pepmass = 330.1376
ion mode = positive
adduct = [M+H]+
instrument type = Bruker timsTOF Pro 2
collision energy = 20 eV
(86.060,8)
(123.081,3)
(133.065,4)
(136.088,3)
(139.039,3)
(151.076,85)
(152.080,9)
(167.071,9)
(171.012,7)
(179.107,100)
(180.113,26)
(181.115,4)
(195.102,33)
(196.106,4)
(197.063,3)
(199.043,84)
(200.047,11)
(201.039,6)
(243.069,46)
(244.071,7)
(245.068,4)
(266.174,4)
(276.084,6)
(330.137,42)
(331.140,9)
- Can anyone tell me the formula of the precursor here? C15H24NO5S+
- Deduce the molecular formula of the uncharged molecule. C15H23NO5S
- Which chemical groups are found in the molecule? sulfonamide; benzene ring; morpholine
- Common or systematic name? 4-(2,5-diethoxy-4-methylbenzenesulfonyl)morpholine
- Any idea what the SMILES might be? CCOc1cc(S(=O)(=O)N2CCOCC2)c(OCC)cc1C
